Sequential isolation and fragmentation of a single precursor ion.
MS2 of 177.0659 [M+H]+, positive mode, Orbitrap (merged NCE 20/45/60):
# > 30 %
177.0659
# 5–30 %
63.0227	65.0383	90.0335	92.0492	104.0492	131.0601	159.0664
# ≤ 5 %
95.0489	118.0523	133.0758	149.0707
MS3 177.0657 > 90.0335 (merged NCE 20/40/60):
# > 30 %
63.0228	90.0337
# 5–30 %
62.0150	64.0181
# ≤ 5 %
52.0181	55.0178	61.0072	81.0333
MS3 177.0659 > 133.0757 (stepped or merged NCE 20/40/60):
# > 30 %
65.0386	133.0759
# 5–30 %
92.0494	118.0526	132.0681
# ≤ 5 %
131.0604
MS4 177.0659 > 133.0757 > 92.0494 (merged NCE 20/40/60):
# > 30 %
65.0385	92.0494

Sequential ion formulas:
C9H9N2O2+ -(CO2)-> C8H9N2+ -(C2H3N)-> C6H6N+
Chemical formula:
C9H8N2O2
Give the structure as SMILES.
Cn1cnc2cccc(C(=O)O)c21
